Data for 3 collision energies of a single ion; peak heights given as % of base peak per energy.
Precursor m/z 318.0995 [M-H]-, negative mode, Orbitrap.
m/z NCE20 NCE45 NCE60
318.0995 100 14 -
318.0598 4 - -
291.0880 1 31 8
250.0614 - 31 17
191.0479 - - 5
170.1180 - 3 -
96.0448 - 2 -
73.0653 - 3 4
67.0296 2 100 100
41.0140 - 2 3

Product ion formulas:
291.0880 C16H11N4O2-
Which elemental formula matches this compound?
C17H13N5O2
Structure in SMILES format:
COC(=O)c1cc2c([nH]c3ccccc32)c(-c2ccnc(N)n2)n1
